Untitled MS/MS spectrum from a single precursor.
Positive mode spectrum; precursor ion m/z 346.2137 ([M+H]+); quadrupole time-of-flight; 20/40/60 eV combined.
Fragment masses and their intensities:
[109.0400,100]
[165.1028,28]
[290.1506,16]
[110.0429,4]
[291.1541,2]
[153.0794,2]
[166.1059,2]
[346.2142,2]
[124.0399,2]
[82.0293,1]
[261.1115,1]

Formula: C19H27N3O3
Smiles: O(CC)c1ccc(OCC)c(NC(=O)c2cnn(C(C)(C)C)c2C)c1
